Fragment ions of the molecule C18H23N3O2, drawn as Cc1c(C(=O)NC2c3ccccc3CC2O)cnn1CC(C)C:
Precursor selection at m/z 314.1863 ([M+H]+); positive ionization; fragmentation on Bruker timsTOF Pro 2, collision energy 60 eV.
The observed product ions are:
77.0386=0.16
79.0546=0.20
83.0608=0.28
103.0551=0.17
105.0707=0.46
109.0403=1.00
115.0546=0.23
133.0655=0.25
Ion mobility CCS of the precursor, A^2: 184.4
